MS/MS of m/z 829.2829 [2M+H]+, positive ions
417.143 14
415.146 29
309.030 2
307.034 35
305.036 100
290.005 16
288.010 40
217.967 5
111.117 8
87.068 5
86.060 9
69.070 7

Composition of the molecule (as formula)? C19H27ClN2O4S. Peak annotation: 305.036 C11H14ClN2O4S+; 288.010 C11H11ClNO4S+; 217.967 C7H5ClNO3S+; 111.117 C8H15+; 86.060 C4H8NO+; 69.070 C5H9+. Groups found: amide; sulfonamide; benzene ring; morpholine; aryl chloride; long alkyl chain. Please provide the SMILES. O=C(NC1CCCCCCC1)c1cc(S(=O)(=O)N2CCOCC2)ccc1Cl. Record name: 2-chloro-N-cyclooctyl-5-(morpholine-4-sulfonyl)benzamide. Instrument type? Bruker timsTOF Pro 2. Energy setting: 60 eV. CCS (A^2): 285.8.
